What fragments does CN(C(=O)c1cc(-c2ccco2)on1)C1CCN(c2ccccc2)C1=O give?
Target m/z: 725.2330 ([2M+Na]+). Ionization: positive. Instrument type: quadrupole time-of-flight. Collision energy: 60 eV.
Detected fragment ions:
(374.1119, 999) <C19H17N3NaO4+>, (189.1029, 567) <C11H13N2O+>, (160.0764, 77) <C10H10NO+>, (213.1018, 58), (211.0852, 54) <C11H12N2NaO+>, (217.0984, 53), (212.0896, 27)
